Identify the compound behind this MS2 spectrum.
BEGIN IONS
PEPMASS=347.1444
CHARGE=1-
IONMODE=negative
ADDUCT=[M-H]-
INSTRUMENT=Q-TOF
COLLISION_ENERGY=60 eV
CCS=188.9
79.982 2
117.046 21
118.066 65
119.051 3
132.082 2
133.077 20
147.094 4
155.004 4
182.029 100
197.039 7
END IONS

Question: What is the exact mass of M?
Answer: 348.1508
Question: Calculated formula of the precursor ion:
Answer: C18H23N2O3S-
Question: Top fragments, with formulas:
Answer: 197.039 C8H9N2O2S-; 182.029 C8H8NO2S-; 118.066 C8H8N-
Question: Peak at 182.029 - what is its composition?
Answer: C8H8NO2S-
Question: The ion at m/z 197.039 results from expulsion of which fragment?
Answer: C10H14O
Question: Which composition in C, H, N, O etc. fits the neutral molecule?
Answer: C18H24N2O3S
Question: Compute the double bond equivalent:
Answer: 8
Question: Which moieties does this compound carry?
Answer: methoxy; tertiary amine; sulfonamide; benzene ring
Question: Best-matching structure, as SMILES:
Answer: COc1cc(CN(C)C(C)c2ccc(S(N)(=O)=O)cc2)ccc1C
Question: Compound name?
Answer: 4-(1-{[(3-methoxy-4-methylphenyl)methyl](methyl)amino}ethyl)benzene-1-sulfonamide
